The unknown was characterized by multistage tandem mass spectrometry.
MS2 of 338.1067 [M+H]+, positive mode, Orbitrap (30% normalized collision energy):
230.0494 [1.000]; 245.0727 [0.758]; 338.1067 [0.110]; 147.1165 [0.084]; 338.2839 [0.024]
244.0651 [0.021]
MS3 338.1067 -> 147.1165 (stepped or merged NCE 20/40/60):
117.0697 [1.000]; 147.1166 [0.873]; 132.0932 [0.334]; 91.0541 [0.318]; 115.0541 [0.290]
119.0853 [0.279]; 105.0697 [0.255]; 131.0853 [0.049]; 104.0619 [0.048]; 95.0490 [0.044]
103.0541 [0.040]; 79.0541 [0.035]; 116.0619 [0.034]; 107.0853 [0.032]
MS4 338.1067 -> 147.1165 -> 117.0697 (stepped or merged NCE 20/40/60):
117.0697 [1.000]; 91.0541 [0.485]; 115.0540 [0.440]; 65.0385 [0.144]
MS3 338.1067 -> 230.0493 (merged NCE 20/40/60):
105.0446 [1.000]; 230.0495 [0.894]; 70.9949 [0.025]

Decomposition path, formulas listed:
C17H16N5OS+ -(C7H8O)-> C10H8N5S+
FORMULA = C17H15N5OS
SMILES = CCC(Oc1ccccc1)c1nn2c(-c3cccnc3)nnc2s1
